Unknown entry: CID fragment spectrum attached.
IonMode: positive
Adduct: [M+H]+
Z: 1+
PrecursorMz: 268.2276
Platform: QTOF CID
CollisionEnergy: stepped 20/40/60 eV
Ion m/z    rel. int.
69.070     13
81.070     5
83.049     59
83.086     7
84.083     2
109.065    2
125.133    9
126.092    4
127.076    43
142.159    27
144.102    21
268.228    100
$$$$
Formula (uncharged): C16H29NO2
SMILES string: CC1CC(C)(C)CCC1NC(=O)CC1CCOCC1
